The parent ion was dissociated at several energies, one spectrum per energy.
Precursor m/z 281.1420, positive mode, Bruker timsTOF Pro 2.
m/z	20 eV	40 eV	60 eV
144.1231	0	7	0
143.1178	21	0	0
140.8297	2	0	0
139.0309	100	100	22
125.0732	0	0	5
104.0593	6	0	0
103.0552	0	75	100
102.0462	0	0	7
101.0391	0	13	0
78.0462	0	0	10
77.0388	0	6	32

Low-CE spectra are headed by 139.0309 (C8H8Cl+); high-CE spectra are headed by 103.0552 (C8H7+).
Adduct	[M+H]+
Fragments	143.1178 C7H15N2O+, 139.0309 C8H8Cl+, 103.0552 C8H7+, 101.0391 C8H5+, 77.0388 C6H5+
Formula	C15H21ClN2O
Smiles	CCC(N)C(=O)N(C1CC1)C(C)c1ccc(Cl)cc1
